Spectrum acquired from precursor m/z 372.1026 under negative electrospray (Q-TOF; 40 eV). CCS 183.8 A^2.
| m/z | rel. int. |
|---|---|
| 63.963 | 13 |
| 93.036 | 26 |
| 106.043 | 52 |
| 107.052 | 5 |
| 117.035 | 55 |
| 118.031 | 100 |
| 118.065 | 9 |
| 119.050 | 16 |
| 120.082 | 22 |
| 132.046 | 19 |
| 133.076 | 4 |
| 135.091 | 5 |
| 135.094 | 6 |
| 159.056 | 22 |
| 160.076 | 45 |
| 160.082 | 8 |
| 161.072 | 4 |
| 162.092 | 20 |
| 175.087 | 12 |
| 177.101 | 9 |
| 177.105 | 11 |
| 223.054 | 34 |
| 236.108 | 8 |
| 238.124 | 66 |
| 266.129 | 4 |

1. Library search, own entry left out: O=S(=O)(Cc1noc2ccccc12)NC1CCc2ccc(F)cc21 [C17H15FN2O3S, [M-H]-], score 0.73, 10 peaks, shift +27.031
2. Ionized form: [M-H]-
3. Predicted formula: C18H19N3O4S
4. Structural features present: amide; sulfonamide; benzene ring
5. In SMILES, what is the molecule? CC(=O)Nc1cccc(C(C)NS(=O)(=O)Cc2noc3ccccc23)c1
